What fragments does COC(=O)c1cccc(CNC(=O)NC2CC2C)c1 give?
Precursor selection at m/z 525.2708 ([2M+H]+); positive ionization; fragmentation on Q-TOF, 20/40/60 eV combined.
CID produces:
<peaks>
<p mz="263.1390" intensity="999"/>
<p mz="72.0807" intensity="994"/>
<p mz="231.1127" intensity="112"/>
<p mz="149.0603" intensity="50"/>
</peaks>
Collision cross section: 225.4
